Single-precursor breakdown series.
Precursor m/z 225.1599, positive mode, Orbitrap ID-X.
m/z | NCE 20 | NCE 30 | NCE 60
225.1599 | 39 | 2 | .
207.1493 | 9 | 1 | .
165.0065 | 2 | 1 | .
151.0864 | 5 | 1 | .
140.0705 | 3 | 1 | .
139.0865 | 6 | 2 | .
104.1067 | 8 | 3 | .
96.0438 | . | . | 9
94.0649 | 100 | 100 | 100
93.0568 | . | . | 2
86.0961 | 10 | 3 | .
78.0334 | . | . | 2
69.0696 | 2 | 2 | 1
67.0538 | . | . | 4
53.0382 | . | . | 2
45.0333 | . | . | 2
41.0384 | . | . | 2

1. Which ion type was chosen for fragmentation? [M+H]+
2. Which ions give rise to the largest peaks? 94.0649 C6H8N+; 86.0961 C5H12N+
3. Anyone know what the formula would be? C12H20N2O2
4. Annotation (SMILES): CC(C)C(CO)NC(=O)C(C)n1cccc1
